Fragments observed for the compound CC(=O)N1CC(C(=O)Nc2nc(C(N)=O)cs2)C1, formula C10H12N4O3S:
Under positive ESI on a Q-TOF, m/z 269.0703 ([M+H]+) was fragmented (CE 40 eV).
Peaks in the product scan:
[138.9967] 100 (C5H3N2OS+), [210.0340] 52 (C8H8N3O2S+), [156.0236] 34 (C5H6N3OS+), [126.9968] 23 (C4H3N2OS+), [84.0454] 19 (C4H6NO+), [181.0073] 8 (C7H5N2O2S+), [167.0281] 5 (C7H7N2OS+), [113.0176] 5 (C4H5N2S+), [165.0124] 4 (C7H5N2OS+), [126.0557] 3 (C6H8NO2+),
[152.9762] 3 (C5HN2O2S+), [157.0070] 2 (C5H5N2O2S+), [193.0073] 2 (C8H5N2O2S+), [182.0389] 2 (C7H8N3OS+)
CCS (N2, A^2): 152.2
